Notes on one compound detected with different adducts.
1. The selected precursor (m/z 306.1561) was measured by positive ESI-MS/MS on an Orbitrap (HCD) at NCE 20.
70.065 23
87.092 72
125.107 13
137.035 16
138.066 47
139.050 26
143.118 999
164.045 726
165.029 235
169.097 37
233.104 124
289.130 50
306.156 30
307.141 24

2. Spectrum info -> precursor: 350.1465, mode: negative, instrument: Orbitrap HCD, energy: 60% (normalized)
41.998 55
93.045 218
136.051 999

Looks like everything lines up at 305.1488 from 306.1561 as [M+H]+, 305.1483 from 350.1465 as [M+HCOO]- neutral.
Elemental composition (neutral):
C14H19N5O3
Top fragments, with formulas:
from the [M+HCOO]- precursor, 93.045 C5H5N2-; 41.998 CNO-
2D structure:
CCC(=O)N1CCC(NC(=O)Nc2ccc(C(N)=O)nc2)C1
